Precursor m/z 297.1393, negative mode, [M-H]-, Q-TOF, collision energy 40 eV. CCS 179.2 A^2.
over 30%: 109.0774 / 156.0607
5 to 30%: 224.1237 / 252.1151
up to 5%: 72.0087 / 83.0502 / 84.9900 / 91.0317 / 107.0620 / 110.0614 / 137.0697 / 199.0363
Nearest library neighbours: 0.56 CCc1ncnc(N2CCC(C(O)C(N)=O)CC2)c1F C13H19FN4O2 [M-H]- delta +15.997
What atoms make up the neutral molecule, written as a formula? C13H22N4O2S
Which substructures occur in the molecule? amide; alcohol; piperidine
2D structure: N1(c2nc(C(C)(C)C)ns2)CCC(C(O)C(N)=O)CC1
